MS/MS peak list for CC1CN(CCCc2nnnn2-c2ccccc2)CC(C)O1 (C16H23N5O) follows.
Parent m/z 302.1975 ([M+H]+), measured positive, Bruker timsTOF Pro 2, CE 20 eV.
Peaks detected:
128.1075|34%
133.0767|11%
142.1233|5%
146.0971|2%
154.1233|30%
156.1390|44%
159.0923|100%
161.1082|10%
183.1500|7%
259.1817|3%
274.1925|4%
302.1983|61%
